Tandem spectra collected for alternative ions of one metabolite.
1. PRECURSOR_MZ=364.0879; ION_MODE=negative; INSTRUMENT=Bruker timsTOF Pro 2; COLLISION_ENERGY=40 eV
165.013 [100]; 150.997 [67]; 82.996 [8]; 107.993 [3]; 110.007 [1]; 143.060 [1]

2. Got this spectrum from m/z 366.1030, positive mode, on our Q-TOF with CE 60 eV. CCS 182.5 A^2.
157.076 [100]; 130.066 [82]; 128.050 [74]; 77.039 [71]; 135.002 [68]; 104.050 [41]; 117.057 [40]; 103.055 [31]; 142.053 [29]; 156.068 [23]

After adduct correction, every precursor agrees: 365.0952 from 364.0879 as [M-H]-, 365.0957 from 366.1030 as [M+H]+.
{"formula": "C18H15N5O2S", "fragments": "from the [M+H]+ precursor, 157.076 C10H9N2+, 142.053 C9H6N2+, 135.002 C6H3N2S+, 128.050 C9H6N+, 77.039 C6H5+", "smiles": "O=C(Cn1cnc2sccc2c1=O)NCc1cnn(-c2ccccc2)c1", "name": "2-{4-oxo-3H,4H-thieno[2,3-d]pyrimidin-3-yl}-N-[(1-phenyl-1H-pyrazol-4-yl)methyl]acetamide"}
